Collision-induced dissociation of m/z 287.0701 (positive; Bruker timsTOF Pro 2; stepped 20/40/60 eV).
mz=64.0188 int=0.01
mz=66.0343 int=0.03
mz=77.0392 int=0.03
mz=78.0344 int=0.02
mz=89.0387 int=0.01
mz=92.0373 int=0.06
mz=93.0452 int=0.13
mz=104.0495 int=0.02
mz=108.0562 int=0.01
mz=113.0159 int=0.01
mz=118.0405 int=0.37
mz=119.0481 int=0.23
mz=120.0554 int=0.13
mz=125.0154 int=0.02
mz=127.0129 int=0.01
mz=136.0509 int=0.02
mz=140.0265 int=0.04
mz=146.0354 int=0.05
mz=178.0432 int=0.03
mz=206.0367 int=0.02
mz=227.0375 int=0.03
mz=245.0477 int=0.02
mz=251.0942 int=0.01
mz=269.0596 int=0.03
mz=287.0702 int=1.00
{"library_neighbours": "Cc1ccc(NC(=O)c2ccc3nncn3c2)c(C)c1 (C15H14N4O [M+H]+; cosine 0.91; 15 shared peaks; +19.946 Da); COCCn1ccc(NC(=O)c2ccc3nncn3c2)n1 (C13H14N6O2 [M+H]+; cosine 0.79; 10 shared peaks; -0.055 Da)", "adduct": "[M+H]+", "formula": "C14H11ClN4O", "smiles": "Cc1ccc(NC(=O)c2ccc3nncn3c2)cc1Cl"}
